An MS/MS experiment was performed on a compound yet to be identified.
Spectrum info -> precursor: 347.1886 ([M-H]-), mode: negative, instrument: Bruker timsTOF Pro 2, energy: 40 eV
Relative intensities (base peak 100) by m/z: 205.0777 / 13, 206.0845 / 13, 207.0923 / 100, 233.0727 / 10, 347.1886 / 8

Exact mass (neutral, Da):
348.1950
Formula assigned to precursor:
C21H23N4O-
Write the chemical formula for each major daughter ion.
233.0727 C15H9N2O-; 207.0923 C14H11N2-; 206.0845 C14H10N2-; 205.0777 C14H9N2-
m/z 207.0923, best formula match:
C14H11N2-
The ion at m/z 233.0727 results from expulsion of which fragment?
C6H14N2
Elemental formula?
C21H24N4O
What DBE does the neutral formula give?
12
Which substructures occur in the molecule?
tertiary amine, urea, benzene ring, indole, pyrrolidine
Proposed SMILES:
CN1CCC(CNC(=O)Nc2c(-c3ccccc3)[nH]c3ccccc23)C1
